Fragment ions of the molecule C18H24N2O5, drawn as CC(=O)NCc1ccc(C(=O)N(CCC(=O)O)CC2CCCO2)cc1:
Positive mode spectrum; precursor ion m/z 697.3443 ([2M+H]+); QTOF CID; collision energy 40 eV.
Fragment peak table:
114.0917, 8 <C6H12NO+>
156.1019, 4 <C8H14NO2+>
176.0705, 25 <C10H10NO2+>
349.1765, 100 <C18H25N2O5+>
Ion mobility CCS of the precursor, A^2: 259.7
